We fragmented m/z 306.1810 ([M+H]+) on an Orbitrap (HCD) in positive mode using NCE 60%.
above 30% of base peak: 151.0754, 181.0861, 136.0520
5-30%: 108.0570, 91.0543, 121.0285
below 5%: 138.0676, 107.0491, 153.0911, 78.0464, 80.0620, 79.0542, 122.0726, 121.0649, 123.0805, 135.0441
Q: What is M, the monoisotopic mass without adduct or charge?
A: 305.1739
Q: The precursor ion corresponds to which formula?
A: C16H24N3O3+
Q: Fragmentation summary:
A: 181.0861 C10H13O3+, 151.0754 C9H11O2+, 136.0520 C8H8O2+, 108.0570 C7H8O+, 91.0543 C7H7+
Q: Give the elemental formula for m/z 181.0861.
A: C10H13O3+
Q: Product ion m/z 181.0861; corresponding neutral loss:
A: C6H11N3
Q: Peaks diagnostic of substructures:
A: 107.0491 = hydroxybenzyl; 91.0543 = benzyl/tropylium
Q: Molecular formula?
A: C16H23N3O3
Q: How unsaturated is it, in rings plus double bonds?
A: 7
Q: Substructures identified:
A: methoxy, secondary amine, benzene ring, imidazole
Q: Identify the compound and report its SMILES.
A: COc1cc(OC)c(OC)cc1CNCCCn1ccnc1
